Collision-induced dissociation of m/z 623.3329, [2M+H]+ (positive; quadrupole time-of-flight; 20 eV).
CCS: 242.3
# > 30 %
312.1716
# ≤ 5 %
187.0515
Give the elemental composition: C18H21N3O2
Propose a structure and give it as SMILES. Cc1noc(-c2ccccc2C(=O)NC2CC23CCCCC3)n1
